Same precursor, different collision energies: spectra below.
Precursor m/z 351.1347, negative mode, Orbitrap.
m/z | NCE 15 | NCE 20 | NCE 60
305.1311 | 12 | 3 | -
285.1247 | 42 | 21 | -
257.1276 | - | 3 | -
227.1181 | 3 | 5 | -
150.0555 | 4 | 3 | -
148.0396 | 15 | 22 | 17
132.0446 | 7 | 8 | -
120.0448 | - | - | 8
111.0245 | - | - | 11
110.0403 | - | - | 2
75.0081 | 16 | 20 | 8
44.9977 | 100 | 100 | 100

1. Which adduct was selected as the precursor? [M+HCOO]-
2. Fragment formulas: 305.1311 C16H18FN2O3-; 285.1247 C16H17N2O3-; 148.0396 C8H6NO2-
3. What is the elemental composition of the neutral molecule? C16H19FN2O3
4. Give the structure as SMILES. Cn1cccc1C(O)CCNC(=O)COc1ccccc1F
